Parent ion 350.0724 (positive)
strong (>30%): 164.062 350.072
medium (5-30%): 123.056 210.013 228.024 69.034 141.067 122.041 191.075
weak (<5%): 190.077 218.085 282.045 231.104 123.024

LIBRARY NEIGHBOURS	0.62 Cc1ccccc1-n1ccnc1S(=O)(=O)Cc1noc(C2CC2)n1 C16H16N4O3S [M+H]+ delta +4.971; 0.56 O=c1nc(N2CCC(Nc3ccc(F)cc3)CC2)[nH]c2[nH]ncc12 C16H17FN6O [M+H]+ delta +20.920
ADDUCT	[M+H]+
FORMULA	C14H12FN5O3S
SMILES	O=S(=O)(Cc1noc(C2CC2)n1)c1nnc(-c2ccccc2F)[nH]1
NAME	5-cyclopropyl-3-({[5-(2-fluorophenyl)-4H-1,2,4-triazol-3-yl]sulfonyl}methyl)-1,2,4-oxadiazole
INSTRUMENT	Bruker timsTOF Pro 2
COLLISION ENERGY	20 eV
CCS	176.8
